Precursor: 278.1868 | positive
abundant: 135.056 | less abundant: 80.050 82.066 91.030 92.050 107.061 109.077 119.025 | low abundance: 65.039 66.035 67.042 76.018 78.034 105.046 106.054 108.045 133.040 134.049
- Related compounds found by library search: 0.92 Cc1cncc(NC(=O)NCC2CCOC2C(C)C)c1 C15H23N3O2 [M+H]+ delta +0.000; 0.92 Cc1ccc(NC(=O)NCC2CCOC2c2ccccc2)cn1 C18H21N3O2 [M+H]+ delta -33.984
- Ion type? [M+H]+
- Neutral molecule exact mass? 277.1790
- Candidate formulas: C15H23N3O2 (+1.8 ppm), C12H24FN3O3 (-2.3 ppm), C13H28NO3P (-4.2 ppm); 7 CHNOPSFCl formulas within 10 ppm
- Top-ranked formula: C15H23N3O2
- Fragment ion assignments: 135.056 C7H7N2O+; 119.025 C6H3N2O+; 109.077 C6H9N2+; 107.061 C6H7N2+; 92.050 C6H6N+; 91.030 C5H3N2+; 82.066 C5H8N+; 80.050 C5H6N+
- Structural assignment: Cc1ccc(NC(=O)NCC2CCOC2C(C)C)cn1
- Name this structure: 1-(6-methylpyridin-3-yl)-3-{[2-(propan-2-yl)oxolan-3-yl]methyl}urea
- MS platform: Bruker timsTOF Pro 2
- Collision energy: 60 eV
- CCS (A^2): 174.1
